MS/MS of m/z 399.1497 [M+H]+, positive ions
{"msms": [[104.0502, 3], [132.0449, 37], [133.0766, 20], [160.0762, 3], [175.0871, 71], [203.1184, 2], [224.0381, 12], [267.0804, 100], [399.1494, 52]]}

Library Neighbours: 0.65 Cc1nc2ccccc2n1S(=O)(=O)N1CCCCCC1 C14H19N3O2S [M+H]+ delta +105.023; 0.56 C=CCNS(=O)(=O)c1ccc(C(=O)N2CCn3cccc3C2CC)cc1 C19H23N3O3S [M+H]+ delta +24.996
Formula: C20H22N4O3S
Fragments: 224.0381 C10H10NO3S+; 175.0871 C10H11N2O+; 133.0766 C8H9N2+; 132.0449 C8H6NO+; 104.0502 C7H6N+
Smiles: Cc1nc2ccccc2n1CCNC(=O)c1ccc(N2CCCS2(=O)=O)cc1
Instrument: Bruker timsTOF Pro 2
Collision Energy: stepped 20/40/60 eV
Ccs: 181.8
